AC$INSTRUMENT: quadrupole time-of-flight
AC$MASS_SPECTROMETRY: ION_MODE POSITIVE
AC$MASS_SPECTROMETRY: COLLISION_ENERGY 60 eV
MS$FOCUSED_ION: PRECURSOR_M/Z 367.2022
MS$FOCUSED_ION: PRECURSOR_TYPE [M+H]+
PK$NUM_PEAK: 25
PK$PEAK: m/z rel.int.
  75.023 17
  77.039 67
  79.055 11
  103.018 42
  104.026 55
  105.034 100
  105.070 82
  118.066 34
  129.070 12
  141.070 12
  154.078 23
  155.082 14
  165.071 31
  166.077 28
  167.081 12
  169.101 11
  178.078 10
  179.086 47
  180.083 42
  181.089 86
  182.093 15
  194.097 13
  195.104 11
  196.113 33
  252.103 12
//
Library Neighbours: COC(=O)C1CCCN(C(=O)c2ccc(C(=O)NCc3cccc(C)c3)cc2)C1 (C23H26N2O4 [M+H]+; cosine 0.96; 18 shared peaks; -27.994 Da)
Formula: C22H26N2O3
Precursor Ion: C22H27N2O3+
Fragments: 181.089 C13H11N+; 180.083 C13H10N+; 118.066 C8H8N+; 105.070 C8H9+; 105.034 C7H5O+; 104.026 C7H4O+; 103.018 C7H3O+; 77.039 C6H5+
Diagnostic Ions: 105.034 = benzoyl; 77.039 = phenyl
Smiles: COCC1CCN(C(=O)c2ccc(C(=O)NCc3cccc(C)c3)cc2)C1
Name: 4-[3-(methoxymethyl)pyrrolidine-1-carbonyl]-N-[(3-methylphenyl)methyl]benzamide
